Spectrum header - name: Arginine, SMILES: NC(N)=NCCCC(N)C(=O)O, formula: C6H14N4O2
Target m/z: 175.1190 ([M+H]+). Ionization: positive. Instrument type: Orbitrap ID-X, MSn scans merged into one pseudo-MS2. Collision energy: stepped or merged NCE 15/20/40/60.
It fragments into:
43.029 | 4 [CH3N2+]
43.054 | 2 [C3H7+]
60.055 | 30 [CH6N3+]
70.065 | 100 [C4H8N+]
71.049 | 6 [C4H7O+]
72.080 | 2 [C4H10N+]
112.087 | 9 [C5H10N3+]
116.070 | 26 [C5H10NO2+]
130.097 | 11 [C5H12N3O+]
157.108 | 3 [C6H13N4O+]
158.092 | 32 [C6H12N3O2+]
175.119 | 80 [C6H15N4O2+]
